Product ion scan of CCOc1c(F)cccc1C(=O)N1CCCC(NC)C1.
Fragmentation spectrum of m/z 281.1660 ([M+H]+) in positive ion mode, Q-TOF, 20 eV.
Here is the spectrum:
[139.020:6]
[139.056:13]
[167.051:100]
[250.124:49]
[281.167:49]
